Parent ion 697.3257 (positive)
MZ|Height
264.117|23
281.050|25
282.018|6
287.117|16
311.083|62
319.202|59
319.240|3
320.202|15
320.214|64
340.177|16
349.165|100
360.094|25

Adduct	[2M+H]+
Neutral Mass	348.1586
Formula	C20H20N4O2
Precursor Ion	C40H41N8O4+
Fragments	349.165 C20H21N4O2+; 287.117 C19H15N2O+
Rdbe	13
Smiles	CC1CC(=O)NCCN1C(=O)c1cccc(Nc2ccc(C#N)cc2)c1
Name	4-{[3-(7-methyl-5-oxo-1,4-diazepane-1-carbonyl)phenyl]amino}benzonitrile
Instrument	Bruker timsTOF Pro 2
Collision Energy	40 eV
Ccs	244.5
